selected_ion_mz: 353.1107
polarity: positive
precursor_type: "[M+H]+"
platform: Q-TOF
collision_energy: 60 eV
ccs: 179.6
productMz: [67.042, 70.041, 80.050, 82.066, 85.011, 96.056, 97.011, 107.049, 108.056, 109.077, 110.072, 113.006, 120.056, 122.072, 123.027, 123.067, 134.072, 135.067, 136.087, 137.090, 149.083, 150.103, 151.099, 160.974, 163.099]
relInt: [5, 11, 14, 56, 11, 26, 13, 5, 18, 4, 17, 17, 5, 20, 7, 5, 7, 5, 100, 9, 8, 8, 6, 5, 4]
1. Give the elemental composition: C15H20N4O2S2
2. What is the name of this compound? 4-(4-cyclopropyl-4H-1,2,4-triazol-3-yl)-1-[(4-methylthiophen-2-yl)sulfonyl]piperidine
3. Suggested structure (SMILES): Cc1csc(S(=O)(=O)N2CCC(c3nncn3C3CC3)CC2)c1
